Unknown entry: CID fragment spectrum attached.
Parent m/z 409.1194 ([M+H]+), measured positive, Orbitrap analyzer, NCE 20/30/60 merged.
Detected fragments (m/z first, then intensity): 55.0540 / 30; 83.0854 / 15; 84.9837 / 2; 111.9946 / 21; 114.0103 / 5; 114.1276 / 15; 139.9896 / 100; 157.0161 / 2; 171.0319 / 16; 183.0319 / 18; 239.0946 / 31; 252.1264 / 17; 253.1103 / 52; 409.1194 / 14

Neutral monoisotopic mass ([M+H]+): 409.1194 - 1.0073 = 408.1121 Da
Accurate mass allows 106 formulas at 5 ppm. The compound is C19H22Cl2N4O2 (+0.3 ppm, 10 rings plus double bonds).
Peak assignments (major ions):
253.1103 C13H18ClN2O+, loss of C6H5ClN2O
252.1264 C13H19ClN3+, loss of C6H4ClNO2
239.0946 C12H16ClN2O+, loss of C7H7ClN2O
183.0319 C8H8ClN2O+, loss of C11H15ClN2O
171.0319 C7H8ClN2O+, loss of C12H15ClN2O
139.9896 C6H3ClNO+, loss of C13H20ClN3O
114.1276 C7H16N+, loss of C12H7Cl2N3O2
111.9946 C5H3ClN+, loss of C14H20ClN3O2
55.0540 C4H7+, loss of C15H16Cl2N4O2
Bond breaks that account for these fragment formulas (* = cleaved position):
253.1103 *C(CC(C)C)CN(C)C(=O)c1ccncc1Cl
239.0946 *CC(CC(C)C)NC(=O)c1ccncc1Cl
183.0319 *CN(C)C(=O)c1ccncc1Cl
171.0319 *N(C)C(=O)c1ccncc1Cl
It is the C19H22Cl2N4O2 compound drawn as CC(C)CC(CN(C)C(=O)c1ccncc1Cl)NC(=O)c1ccncc1Cl.
